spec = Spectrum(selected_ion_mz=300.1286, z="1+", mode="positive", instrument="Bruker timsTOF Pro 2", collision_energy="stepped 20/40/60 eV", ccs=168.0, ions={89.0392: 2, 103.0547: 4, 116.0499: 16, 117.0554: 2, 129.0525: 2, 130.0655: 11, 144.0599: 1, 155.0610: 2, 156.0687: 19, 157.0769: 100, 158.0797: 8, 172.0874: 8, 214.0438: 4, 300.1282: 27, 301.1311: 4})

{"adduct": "[M+H]+", "formula": "C15H17N5S", "smiles": "CC(C)c1nsc(NCc2ccccc2-c2ncc[nH]2)n1"}
